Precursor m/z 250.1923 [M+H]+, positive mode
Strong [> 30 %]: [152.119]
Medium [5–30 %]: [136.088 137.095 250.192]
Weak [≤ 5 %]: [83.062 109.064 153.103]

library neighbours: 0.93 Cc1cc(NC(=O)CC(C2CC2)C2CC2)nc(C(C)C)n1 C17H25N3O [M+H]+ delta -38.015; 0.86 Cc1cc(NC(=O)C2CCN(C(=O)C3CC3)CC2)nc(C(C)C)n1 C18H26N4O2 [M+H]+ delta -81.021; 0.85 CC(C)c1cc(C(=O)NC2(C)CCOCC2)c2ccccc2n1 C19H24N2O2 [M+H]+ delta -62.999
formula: C14H23N3O
fragments: 152.119 C8H14N3+, 136.088 C7H10N3+
groups: amide, pyrimidine
smiles: Cc1cc(NC(=O)CCC(C)C)nc(C(C)C)n1
instrument: Bruker timsTOF Pro 2
collision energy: stepped 20/40/60 eV
